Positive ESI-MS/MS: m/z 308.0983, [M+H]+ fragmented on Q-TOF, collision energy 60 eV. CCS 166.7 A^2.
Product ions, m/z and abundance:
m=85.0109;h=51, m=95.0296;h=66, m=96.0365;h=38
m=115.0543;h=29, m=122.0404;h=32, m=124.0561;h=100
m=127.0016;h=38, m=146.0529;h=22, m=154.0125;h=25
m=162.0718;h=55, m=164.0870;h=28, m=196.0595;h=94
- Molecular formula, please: C13H14FN5OS
- Structure, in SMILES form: Cn1nnnc1SC1CCCN(c2cccc(F)c2)C1=O
